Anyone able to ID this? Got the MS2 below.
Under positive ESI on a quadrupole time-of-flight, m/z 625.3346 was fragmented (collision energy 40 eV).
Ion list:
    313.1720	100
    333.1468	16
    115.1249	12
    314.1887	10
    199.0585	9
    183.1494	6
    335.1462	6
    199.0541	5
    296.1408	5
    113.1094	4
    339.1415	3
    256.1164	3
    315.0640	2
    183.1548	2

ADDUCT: [2M+H]+
NEUTRAL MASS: 312.1649
PRECURSOR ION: C32H45F4N4O4+
FRAGMENTS: 115.1249 C6H15N2+; 113.1094 C6H13N2+
FORMULA: C16H22F2N2O2
RDBE: 6
SMILES: CC1CN(C(=O)CCCOc2ccc(F)cc2F)CC(C)N1
